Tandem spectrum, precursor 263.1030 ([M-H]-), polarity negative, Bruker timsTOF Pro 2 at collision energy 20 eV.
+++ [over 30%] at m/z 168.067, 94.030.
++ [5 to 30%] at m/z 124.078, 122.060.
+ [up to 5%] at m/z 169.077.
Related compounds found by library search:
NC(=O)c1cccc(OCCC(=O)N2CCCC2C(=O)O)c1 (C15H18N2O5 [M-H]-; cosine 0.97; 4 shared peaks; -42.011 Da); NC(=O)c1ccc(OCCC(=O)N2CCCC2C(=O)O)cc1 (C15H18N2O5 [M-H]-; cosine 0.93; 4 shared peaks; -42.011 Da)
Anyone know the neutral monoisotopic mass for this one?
264.1110
Possible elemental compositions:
C7H17N6O3P (+1.1 ppm), C13H16N2O4 (-2.8 ppm), C13H22ClFS (-4.5 ppm), C6H16ClF3N6 (+9.7 ppm); 19 CHNOPSFCl formulas within 10 ppm
Molecular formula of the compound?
C13H16N2O4
Composition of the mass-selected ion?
C13H15N2O4-
Top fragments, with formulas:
168.067 C8H10NO3-; 124.078 C7H10NO-; 94.030 C5H4NO-
Connectivity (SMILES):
O=C(O)C1CCCN1C(=O)CCn1ccccc1=O
